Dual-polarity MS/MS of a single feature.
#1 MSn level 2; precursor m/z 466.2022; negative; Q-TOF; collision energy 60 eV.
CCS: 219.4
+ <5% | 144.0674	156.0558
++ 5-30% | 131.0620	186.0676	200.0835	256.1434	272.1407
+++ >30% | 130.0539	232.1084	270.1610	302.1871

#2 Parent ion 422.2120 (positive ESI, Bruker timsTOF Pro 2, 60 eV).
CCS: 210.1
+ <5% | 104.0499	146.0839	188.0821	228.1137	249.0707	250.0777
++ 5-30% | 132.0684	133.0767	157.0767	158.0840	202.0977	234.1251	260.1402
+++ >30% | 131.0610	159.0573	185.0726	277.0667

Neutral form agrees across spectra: 421.2040 from 466.2022 as [M+HCOO]-; 421.2047 from 422.2120 as [M+H]+.
Question: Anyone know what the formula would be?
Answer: C21H31N3O4S
Question: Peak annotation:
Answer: from the [M+H]+ precursor, 260.1402 C14H18N3O2+, 234.1251 C12H16N3O2+, 185.0726 C11H9N2O+, 132.0684 C8H8N2+, 131.0610 C8H7N2+
Question: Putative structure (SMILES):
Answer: CCC(CC)N(CCOC)C(=O)c1ccc2c(c1)nc(C)n2C1CCS(=O)(=O)C1
